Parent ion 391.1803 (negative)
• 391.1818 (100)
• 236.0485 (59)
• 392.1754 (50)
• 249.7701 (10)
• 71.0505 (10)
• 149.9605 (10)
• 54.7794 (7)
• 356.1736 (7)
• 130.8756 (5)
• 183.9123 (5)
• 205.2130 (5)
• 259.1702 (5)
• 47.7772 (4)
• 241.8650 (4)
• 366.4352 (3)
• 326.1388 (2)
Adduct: [M-H]-
Formula: C21H29ClN2O3
Smiles: Cc1c(Cl)cccc1C(=O)NCC1(O)CCN(C(=O)C2CC(C)(C)C2)CC1
Instrument: Bruker timsTOF Pro 2
Collision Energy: 20 eV
Ccs: 214.8
